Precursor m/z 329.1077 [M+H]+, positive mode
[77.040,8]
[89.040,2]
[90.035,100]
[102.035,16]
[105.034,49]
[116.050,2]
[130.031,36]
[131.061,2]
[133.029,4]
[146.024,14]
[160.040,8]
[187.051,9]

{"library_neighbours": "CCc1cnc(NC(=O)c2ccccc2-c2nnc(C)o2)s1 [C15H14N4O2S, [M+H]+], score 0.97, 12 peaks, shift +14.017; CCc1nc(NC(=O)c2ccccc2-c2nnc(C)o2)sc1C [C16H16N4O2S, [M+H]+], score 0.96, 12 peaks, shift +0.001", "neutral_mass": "328.0994", "candidate_formulas": "C11H19F3N4S2 (+0.3 ppm), C16H13F5N2 (+1.6 ppm), C16H16N4O2S (+3.1 ppm), C18H14F2N2O2 (-5.8 ppm), C10H18ClF5N2O2 (+8.3 ppm); 72 CHNOPSFCl formulas within 10 ppm", "formula": "C16H16N4O2S", "diagnostic_ions": "105.034 = benzoyl", "smiles": "CCCc1csc(NC(=O)c2ccccc2-c2nnc(C)o2)n1", "instrument": "Bruker timsTOF Pro 2", "collision_energy": "60 eV", "ccs": "175.8"}
